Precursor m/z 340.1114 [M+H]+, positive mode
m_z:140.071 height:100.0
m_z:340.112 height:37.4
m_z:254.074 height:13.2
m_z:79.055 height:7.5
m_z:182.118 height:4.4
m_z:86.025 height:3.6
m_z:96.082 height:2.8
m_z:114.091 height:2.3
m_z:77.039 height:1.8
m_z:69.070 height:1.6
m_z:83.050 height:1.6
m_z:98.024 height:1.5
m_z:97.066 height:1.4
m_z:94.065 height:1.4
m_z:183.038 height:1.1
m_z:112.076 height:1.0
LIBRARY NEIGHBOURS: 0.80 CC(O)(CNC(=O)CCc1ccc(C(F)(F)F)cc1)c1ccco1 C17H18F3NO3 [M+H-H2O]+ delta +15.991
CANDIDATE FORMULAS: C17H19ClFNO3 (+1.1 ppm), C12H20Cl2FN5O (+3.6 ppm), C11H20ClFN5O2P (+4.1 ppm), C20H18ClNO2 (+4.5 ppm); 72 CHNOPSFCl formulas within 10 ppm
FORMULA: C17H19ClFNO3
NAME: 1-[(2R,3R)-2-(4-chloro-3-fluorophenyl)oxolane-3-carbonyl]-3-cyclopropylazetidin-3-ol
SMILES: O=C(C1CCOC1c1ccc(Cl)c(F)c1)N1CC(O)(C2CC2)C1
INSTRUMENT: Bruker timsTOF Pro 2
COLLISION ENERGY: 20 eV
CCS: 182.0
